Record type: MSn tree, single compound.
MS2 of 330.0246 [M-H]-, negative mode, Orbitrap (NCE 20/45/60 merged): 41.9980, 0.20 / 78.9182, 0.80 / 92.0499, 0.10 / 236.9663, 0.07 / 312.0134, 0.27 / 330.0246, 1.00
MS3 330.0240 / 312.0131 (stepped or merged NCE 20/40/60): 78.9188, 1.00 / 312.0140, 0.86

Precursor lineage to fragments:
C15H13BrN3O-, minus H2O gives C15H11BrN3-
{"formula": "C15H14BrN3O", "smiles": "Brc1ccc(C(C)=NNC(=O)c2ccc(C)nc2)cc1"}
